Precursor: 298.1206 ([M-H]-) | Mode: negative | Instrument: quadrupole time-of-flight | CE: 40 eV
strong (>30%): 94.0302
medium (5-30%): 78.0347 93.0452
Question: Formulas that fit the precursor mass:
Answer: C9H17N9OS (+0.7 ppm), C16H17N3O3 (+3.0 ppm), C14H19F2N3S (+3.7 ppm); 31 CHNOPSFCl formulas within 10 ppm
Question: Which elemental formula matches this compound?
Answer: C16H17N3O3
Question: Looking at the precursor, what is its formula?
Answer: C16H16N3O3-
Question: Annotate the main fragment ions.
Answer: 94.0302 C5H4NO-, 78.0347 C5H4N-
Question: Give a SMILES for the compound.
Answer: O=C(COc1cccnc1)NC1CCOC1c1cccnc1
Question: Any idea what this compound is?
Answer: N-[(2R,3S)-2-(pyridin-3-yl)oxolan-3-yl]-2-(pyridin-3-yloxy)acetamide
